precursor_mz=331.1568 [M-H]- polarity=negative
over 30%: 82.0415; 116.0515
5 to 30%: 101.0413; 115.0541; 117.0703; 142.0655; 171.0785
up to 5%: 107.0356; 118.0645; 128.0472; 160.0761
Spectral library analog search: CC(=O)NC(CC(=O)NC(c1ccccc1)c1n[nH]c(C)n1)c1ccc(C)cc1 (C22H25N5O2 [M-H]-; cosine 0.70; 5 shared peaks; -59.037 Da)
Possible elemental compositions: C17H29FOS2 (-0.9 ppm), C20H20N4O (+1.1 ppm), C12H24F4N4S (-5.1 ppm), C16H26ClFN2O2 (-7.9 ppm), C11H23F3N4O4 (-9.2 ppm); 43 CHNOPSFCl formulas within 10 ppm
Suggest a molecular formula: C20H20N4O
Label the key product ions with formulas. 142.0655 C10H8N-; 117.0703 C9H9-; 116.0515 C8H6N-; 115.0541 C9H7-; 82.0415 C3H4N3-
Structure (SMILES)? Cc1nc(C(NC(=O)C2CC2c2ccccc2)c2ccccc2)n[nH]1
Which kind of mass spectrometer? Bruker timsTOF Pro 2
CE: 60 eV
CCS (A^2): 192.9
